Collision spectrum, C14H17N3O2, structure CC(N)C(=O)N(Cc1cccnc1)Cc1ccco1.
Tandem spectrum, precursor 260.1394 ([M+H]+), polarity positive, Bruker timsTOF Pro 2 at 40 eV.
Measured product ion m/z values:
[81.0337, 100]
[92.0499, 3]
[93.0581, 6]
[94.0654, 24]
[96.0448, 2]
[135.0554, 3]
CCS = 158.7
